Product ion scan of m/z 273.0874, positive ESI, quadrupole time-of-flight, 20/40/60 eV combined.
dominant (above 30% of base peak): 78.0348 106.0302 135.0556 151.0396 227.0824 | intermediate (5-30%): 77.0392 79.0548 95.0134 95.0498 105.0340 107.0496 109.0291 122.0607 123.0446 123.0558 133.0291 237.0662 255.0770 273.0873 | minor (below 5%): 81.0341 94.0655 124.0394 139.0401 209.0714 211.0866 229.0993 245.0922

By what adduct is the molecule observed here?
[M+H]+
Which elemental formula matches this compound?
C14H12N2O4
Name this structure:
5-(pyridine-2-carbonyl)-4H,5H,6H,7H-furo[3,2-c]pyridine-4-carboxylic acid
Give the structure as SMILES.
c1cccnc1C(=O)N1CCc2occc2C1C(=O)O
